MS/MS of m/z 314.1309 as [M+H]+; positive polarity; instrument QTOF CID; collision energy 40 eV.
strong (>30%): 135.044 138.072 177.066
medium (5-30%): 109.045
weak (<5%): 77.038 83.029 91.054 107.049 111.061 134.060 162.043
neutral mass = 313.1227
precursor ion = C17H17FN3O2+
fragments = 177.066 C9H9N2O2+, 138.072 C8H9FN+, 109.045 C7H6F+, 107.049 C7H7O+
diagnostic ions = 109.045 = fluorobenzyl; 77.038 = phenyl
formula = C17H16FN3O2
rdbe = 11
groups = methoxy; aniline nitrogen; benzene ring; aryl fluoride
name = 3-fluoro-N-{[5-(2-methoxyphenyl)-1,3,4-oxadiazol-2-yl]methyl}-2-methylaniline
smiles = COc1ccccc1-c1nnc(CNc2cccc(F)c2C)o1
